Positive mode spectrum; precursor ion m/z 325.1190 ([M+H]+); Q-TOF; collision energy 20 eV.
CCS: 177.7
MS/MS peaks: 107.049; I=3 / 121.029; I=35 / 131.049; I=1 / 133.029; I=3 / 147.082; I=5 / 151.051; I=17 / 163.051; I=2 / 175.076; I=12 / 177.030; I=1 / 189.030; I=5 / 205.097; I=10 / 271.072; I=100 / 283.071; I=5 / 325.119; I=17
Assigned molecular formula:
C18H16N2O4
What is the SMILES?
O=C(Nc1ccc2oc(=O)[nH]c2c1)c1ccccc1OCC1CC1
Which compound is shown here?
2-(cyclopropylmethoxy)-N-(2-oxo-2,3-dihydro-1,3-benzoxazol-5-yl)benzamide
